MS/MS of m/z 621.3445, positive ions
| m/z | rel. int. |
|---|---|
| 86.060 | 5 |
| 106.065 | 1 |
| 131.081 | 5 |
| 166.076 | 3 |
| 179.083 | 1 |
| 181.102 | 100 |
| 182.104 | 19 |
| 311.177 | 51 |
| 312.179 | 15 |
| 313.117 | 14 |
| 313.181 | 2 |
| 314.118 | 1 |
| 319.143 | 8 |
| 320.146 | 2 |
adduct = [2M+H]+
formula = C19H22N2O2
smiles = CC(NC(=O)C1COCCN1)c1ccc(-c2ccccc2)cc1
name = N-(1-{[1,1'-biphenyl]-4-yl}ethyl)morpholine-3-carboxamide
instrument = Bruker timsTOF Pro 2
collision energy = stepped 20/40/60 eV
ccs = 248.8
